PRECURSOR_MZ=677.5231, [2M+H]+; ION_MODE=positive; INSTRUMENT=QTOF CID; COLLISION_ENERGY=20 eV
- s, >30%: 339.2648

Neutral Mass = 338.2569
Formula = C19H34N2O3
